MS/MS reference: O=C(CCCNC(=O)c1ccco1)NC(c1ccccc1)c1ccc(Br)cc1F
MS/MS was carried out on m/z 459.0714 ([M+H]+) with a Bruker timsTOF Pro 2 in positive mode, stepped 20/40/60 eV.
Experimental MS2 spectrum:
mz,intensity,formula
95.0135,143,
180.0659,40,C9H10NO3+
183.0614,374,C13H8F+
184.0691,740,C13H9F+
262.9870,999,C13H9BrF+
459.0725,30,C22H21BrFN2O3+
Collision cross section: 206.4
